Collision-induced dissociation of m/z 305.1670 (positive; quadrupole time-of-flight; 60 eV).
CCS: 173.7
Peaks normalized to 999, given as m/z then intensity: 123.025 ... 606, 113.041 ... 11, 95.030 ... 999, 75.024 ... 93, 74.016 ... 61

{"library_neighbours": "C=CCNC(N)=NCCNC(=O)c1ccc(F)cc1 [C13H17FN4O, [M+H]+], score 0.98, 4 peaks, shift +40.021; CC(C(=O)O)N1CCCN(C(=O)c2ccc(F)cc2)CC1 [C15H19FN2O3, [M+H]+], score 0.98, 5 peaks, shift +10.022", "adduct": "[M+H]+", "formula": "C17H21FN2O2", "precursor_ion": "C17H22FN2O2+", "fragments": "123.025 C7H4FO+, 95.030 C6H4F+", "smiles": "O=C(NCC1CC1)C1CCCN(C(=O)c2cccc(F)c2)C1"}
